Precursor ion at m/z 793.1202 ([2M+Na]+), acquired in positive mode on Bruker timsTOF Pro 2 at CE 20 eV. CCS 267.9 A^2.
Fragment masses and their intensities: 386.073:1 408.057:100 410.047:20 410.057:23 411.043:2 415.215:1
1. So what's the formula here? C19H16ClN3O2S
